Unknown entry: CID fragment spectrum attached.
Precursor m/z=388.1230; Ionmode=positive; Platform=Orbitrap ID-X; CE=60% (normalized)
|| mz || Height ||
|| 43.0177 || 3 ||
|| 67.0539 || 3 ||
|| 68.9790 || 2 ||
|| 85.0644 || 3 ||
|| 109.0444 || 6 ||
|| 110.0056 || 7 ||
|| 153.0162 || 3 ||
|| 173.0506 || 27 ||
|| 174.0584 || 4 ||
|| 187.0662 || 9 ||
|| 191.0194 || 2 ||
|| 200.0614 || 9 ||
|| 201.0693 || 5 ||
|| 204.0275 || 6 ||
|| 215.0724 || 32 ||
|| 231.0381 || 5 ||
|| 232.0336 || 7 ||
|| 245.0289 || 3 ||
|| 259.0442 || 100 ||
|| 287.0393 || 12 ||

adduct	[M+H]+
neutral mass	387.1165
precursor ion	C18H19FN5O2S+
diagnostic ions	109.0444 = fluorobenzyl
formula	C18H18FN5O2S
smiles	O=C(CSc1nnc2ccc(-c3ccc(F)cc3)nn12)NCC1CCCO1
